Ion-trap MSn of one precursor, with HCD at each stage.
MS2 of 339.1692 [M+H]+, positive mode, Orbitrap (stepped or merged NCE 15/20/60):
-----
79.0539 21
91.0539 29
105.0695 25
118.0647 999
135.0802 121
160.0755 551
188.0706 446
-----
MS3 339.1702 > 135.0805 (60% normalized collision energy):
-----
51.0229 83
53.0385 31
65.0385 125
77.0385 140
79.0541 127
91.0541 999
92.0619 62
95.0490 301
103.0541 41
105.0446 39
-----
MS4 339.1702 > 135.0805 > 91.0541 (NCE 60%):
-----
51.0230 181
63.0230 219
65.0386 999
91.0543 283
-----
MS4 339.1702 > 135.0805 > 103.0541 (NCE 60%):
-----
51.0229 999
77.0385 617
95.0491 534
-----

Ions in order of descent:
C20H23N2O3+ -(C11H12N2O2)-> C9H11O+ -(C2H4O)-> C7H7+
C20H23N2O3+ -(C11H12N2O2)-> C9H11O+ -(CH4O)-> C8H7+
- Which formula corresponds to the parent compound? C20H22N2O3
- Structure, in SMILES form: COc1cc(C)cc(CNC(=O)C2Cc3ccccc3N2C(C)=O)c1
